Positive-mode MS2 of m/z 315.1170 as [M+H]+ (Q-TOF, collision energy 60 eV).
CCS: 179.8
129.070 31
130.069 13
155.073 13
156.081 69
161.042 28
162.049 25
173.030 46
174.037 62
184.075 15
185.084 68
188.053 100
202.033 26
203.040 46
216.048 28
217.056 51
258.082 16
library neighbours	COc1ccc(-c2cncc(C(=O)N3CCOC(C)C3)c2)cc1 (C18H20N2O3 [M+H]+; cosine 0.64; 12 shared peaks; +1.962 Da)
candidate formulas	C17H18N2O2S (+2.6 ppm), C16H20ClFO3 (+3.9 ppm), C14H16F2N2O4 (+6.1 ppm), C10H15FN8OS (+7.5 ppm); 52 CHNOPSFCl formulas within 10 ppm
formula	C17H18N2O2S
groups	lactam; benzene ring; thiazole
smiles	Cc1sc(C2CCCO2)nc1-c1ccc2c(c1)CC(=O)N2C
